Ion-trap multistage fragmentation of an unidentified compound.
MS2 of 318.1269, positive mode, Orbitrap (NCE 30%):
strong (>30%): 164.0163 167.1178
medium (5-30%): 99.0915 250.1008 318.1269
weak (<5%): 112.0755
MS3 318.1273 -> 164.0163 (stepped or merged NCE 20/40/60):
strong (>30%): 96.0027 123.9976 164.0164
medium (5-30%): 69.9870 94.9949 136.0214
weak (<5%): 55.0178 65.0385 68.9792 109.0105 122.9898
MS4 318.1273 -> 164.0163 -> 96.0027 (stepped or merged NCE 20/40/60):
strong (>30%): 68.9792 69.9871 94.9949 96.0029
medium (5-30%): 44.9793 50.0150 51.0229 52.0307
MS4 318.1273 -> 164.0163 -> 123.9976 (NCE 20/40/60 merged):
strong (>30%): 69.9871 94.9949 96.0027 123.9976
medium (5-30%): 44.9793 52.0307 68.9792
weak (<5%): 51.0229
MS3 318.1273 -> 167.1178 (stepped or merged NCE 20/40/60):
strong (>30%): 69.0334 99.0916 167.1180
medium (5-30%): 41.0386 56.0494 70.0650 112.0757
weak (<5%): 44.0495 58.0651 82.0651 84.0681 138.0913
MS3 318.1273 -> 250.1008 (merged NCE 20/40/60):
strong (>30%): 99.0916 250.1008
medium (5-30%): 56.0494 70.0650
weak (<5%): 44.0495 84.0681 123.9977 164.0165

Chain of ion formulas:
C16H20N3O2S+ -(C8H14N2O)-> C8H6NOS+ -(C2H2N)-> C6H4OS+
C16H20N3O2S+ -(C7H5NOS)-> C9H15N2O+
C16H20N3O2S+ -(C4H4O)-> C12H16N3OS+
- Adduct: [M+H]+
- Which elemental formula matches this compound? C16H19N3O2S
- Annotation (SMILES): O=C(C1CC1)N1CCN(Cc2nc(-c3ccco3)cs2)CC1
